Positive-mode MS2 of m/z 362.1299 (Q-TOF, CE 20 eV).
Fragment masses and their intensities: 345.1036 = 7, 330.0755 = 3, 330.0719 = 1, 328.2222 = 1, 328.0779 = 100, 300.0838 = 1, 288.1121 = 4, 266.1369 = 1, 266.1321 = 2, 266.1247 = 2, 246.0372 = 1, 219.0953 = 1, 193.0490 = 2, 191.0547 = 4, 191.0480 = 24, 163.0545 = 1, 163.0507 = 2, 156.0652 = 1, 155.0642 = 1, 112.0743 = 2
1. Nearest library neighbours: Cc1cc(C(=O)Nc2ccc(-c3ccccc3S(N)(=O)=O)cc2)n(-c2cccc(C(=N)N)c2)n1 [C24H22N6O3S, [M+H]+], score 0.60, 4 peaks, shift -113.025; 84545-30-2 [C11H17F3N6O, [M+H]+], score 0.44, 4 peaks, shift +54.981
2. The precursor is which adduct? [M+NH4]+
3. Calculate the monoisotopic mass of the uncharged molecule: 344.0955
4. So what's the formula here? C13H17FN4O4S
5. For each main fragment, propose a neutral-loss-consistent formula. 345.1036 C13H18FN4O4S+; 328.0779 C13H15FN3O4S+; 191.0480 C6H11N2O3S+
6. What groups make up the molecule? amide; sulfonamide; benzene ring; piperidine; aryl fluoride
7. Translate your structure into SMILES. NC(=O)c1cc(NC(=O)C2CCN(S(N)(=O)=O)CC2)ccc1F
